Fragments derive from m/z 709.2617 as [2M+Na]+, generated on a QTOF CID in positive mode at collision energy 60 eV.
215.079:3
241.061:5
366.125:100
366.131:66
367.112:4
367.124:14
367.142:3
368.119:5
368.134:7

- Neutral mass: 343.1366
- Composition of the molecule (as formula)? C15H22FN3O3S
